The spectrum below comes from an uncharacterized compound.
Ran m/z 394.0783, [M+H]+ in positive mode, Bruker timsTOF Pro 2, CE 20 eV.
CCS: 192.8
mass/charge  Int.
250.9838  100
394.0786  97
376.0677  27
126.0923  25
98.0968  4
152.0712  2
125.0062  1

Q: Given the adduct [M+H]+, what is the neutral mass? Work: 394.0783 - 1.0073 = 393.0710 Da.
There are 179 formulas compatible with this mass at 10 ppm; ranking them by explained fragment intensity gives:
C17H19Cl2F2NO3 0.0 ppm, 100%
C10H13ClFN9O5 -0.5 ppm, 100%
C10H12F5N5O6 +0.6 ppm, 100%
C18H19NO5S2 +1.4 ppm, 100%
C19H15N5OS2 -2.0 ppm, 100%
Tie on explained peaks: C18H19NO5S2 vs C10H12F5N5O6. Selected C18H19NO5S2 at +1.4 ppm, RDBE 10.
Key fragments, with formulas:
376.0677 C18H18NO4S2+, loss of water (H2O)
250.9838 C11H7O3S2+, loss of C7H13NO2
126.0923 C7H12NO+, loss of C11H8O4S2
98.0968 C6H12N+, loss of C12H8O5S2
Suggested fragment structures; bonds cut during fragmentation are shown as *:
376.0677 *C(=O)C1CCCN(C(=O)c2ccc(S(=O)(=O)c3ccccc3)s2)C1C
250.9838 *C(=O)c1ccc(S(=O)(=O)c2ccccc2)s1
98.0968 *C1CCCN(*)C1C
Verdict: OC(=O)C1CCCN(C(=O)c2ccc(S(=O)(=O)c3ccccc3)s2)C1C (formula C18H19NO5S2).
